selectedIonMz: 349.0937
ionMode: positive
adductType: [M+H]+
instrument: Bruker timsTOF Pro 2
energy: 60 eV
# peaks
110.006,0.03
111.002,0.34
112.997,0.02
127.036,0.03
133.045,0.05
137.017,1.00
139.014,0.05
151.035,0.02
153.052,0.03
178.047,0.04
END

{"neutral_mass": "348.0856", "precursor_ion": "C16H15F2N4OS+", "fragments": "178.047 C10H6F2N+; 153.052 C9H7F2+; 133.045 C9H6F+; 127.036 C7H5F2+", "formula": "C16H14F2N4OS", "rdbe": "11", "groups": "urea; benzene ring; imidazole; thiazole; aryl fluoride", "smiles": "C(=O)(NCc1cn2ccsc2n1)N1CCc2c(F)cc(F)cc2C1"}
